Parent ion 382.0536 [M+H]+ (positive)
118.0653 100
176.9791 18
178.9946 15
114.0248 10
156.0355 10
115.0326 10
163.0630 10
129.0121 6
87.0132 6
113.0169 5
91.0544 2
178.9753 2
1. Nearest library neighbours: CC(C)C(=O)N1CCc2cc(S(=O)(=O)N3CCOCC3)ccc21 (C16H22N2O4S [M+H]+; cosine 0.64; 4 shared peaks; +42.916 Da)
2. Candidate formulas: C13H9F2N7O3S (+2.0 ppm), C15H15N3O5S2 (+2.7 ppm), C10H17ClFNO11 (-2.9 ppm), C11H15N3O10S (-3.9 ppm); 166 CHNOPSFCl formulas within 10 ppm
3. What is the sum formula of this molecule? C15H15N3O5S2
4. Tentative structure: CC(=O)Nc1nc(C)c(S(=O)(=O)N2c3ccccc3CC2C(=O)O)s1
5. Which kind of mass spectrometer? Bruker timsTOF Pro 2
6. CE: 40 eV
7. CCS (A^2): 182.8
